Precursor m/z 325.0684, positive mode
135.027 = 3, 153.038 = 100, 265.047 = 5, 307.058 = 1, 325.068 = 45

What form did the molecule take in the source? [M+H]+. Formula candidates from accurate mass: C9H11F3N6O2S (-1.6 ppm), C14H16N2O3S2 (+2.7 ppm), C11H15ClF2N4OS (-3.7 ppm); 95 CHNOPSFCl formulas within 10 ppm. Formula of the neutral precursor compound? C14H16N2O3S2. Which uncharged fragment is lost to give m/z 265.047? C2H4O2. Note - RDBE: 8. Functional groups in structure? ester; amide; methoxy; thiophene; thiazole. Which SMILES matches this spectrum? COC(=O)Cc1csc(NC(=O)c2sccc2C(C)C)n1. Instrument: Bruker timsTOF Pro 2. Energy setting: 20 eV. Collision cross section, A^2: 177.2.
